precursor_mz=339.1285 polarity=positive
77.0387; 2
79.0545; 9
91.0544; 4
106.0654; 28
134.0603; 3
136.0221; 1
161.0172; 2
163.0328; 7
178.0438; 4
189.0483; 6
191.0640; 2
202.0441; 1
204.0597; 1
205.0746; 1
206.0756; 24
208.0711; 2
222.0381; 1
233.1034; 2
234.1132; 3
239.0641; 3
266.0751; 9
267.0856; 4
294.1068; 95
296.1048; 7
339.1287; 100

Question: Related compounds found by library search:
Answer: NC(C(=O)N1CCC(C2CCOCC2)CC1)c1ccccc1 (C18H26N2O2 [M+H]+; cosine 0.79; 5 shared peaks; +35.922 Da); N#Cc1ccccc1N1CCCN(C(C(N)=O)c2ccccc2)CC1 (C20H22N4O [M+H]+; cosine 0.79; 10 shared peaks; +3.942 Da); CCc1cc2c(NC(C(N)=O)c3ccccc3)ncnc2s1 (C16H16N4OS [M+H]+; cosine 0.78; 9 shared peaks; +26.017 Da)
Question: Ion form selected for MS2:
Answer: [M+H]+
Question: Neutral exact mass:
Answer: 338.1201
Question: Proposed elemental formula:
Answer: C18H18N4OS
Question: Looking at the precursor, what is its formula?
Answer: C18H19N4OS+
Question: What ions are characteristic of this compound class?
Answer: 91.0544 = benzyl/tropylium, 77.0387 = phenyl
Question: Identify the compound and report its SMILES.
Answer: NC(=O)C(Nc1ncnc2sc3c(c12)CCCC3)c1ccccc1
Question: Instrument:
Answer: Bruker timsTOF Pro 2
Question: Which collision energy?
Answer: 20/40/60 eV combined
Question: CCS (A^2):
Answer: 180.3
